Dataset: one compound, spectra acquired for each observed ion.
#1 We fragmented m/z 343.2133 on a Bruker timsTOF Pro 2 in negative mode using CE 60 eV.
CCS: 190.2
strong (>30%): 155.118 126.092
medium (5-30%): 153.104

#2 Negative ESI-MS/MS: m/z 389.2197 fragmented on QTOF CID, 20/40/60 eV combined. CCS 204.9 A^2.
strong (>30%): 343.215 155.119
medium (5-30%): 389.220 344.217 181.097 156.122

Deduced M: 344.2206 from 343.2133 as [M-H]-, 344.2215 from 389.2197 as [M+HCOO]-.
Q: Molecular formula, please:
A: C19H28N4O2
Q: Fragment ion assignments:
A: from the [M-H]- precursor, 155.118 C8H15N2O-, 153.104 C8H13N2O-, 126.092 C7H12NO-
Q: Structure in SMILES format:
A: O=C(NCCNC(=O)C1CCCC1)NC1CCN(c2ccccc2)C1
